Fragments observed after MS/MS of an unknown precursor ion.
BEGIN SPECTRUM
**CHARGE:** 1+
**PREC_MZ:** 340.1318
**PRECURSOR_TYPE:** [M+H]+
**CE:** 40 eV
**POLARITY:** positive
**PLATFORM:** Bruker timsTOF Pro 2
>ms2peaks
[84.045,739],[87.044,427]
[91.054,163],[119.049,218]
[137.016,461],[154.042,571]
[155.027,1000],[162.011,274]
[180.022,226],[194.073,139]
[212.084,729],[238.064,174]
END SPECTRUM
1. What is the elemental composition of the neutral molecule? C17H22ClNO4
2. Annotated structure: CC1COC(c2ccccc2Cl)CN1C(=O)CC1OCCCO1
